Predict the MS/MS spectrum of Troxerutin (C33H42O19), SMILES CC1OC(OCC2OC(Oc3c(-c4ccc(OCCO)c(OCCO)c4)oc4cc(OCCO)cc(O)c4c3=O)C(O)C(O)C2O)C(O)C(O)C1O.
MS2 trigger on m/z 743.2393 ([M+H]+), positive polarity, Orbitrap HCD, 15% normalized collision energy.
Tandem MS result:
[71.049,6] [85.028,15] [129.054,13] [145.049,2] [147.065,4] [435.128,100] [597.182,2]
